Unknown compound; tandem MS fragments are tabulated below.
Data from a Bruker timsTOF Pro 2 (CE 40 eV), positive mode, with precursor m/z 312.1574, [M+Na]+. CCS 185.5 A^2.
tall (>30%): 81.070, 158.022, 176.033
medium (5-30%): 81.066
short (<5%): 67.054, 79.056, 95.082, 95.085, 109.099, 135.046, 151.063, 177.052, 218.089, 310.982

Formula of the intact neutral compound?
C17H23NO3
Output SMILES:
C1C(OC(=O)c2ccc(C)[nH]c2=O)C(C)C2CC1C2(C)C
Structure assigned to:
2,6,6-trimethylbicyclo[3.1.1]heptan-3-yl 6-methyl-2-oxo-1,2-dihydropyridine-3-carboxylate
